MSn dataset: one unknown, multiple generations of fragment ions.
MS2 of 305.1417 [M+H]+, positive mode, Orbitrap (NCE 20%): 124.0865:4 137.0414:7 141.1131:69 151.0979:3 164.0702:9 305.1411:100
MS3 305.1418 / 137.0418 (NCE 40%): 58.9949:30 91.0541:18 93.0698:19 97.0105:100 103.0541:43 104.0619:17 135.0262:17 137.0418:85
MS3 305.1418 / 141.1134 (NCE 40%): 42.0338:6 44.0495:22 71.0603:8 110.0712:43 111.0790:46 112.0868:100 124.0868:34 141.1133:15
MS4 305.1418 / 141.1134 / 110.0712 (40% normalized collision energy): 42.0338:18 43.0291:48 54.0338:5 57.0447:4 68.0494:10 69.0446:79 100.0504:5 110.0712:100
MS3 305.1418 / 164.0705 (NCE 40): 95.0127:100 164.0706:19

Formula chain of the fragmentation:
C15H21N4OS+, minus C7H12N4O gives C8H9S+
C15H21N4OS+, minus C9H8OS gives C6H13N4+, minus CH5N gives C5H8N3+
C15H21N4OS+, minus C8H13S gives C7H8N4O+
State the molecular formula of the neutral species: C15H20N4OS
Best-matching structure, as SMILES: CC(CNC(=O)C1CCCc2sccc21)c1nncn1C
